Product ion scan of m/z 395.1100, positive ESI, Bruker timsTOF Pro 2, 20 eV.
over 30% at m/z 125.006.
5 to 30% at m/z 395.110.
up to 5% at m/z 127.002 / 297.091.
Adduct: [M+H]+
Neutral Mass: 394.1021
Candidate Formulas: C18H22N2O4S2 (+1.6 ppm), C10H19ClN10O3S (-6.0 ppm), C15H24Cl2N4O2S (+7.7 ppm), C15H24ClN2O6P (-8.4 ppm); 189 CHNOPSFCl formulas within 10 ppm
Formula: C18H22N2O4S2
Fragments: 125.006 C6H5OS+
Smiles: CCOc1ccc(S(=O)(=O)N2CCN(C(=O)c3sccc3C)CC2)cc1
Name: 1-(4-ethoxybenzenesulfonyl)-4-(3-methylthiophene-2-carbonyl)piperazine
